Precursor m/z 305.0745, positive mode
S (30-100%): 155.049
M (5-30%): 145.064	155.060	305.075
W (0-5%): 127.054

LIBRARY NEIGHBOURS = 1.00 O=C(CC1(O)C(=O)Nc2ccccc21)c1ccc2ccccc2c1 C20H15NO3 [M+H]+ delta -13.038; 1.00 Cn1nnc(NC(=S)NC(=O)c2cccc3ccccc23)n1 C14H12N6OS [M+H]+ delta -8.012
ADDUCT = [M+H]+
CANDIDATE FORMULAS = C18H12N2OS (+0.6 ppm), C7H17FN4O4S2 (-1.0 ppm), C10H8N8O4 (+1.2 ppm); 33 CHNOPSFCl formulas within 5 ppm
FORMULA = C18H12N2OS
PRECURSOR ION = C18H13N2OS+
GROUPS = amide, benzene ring, thiazole
SMILES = O=C(Nc1nc2ccccc2s1)c1ccc2ccccc2c1
INSTRUMENT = Orbitrap ID-X
COLLISION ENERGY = NCE 20/30/60 merged
